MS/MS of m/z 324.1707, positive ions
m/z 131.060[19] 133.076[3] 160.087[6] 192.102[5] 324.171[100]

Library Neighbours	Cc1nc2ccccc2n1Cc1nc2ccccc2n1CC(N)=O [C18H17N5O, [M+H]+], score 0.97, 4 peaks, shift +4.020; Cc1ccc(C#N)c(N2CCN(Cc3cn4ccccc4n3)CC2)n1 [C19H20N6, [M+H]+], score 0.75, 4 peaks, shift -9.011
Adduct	[M+H]+
Formula	C19H21N3O2
Smiles	COc1cc2c(cc1OC)CN(Cc1cn3ccccc3n1)CC2
Instrument	Orbitrap ID-X
Collision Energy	20% (normalized)
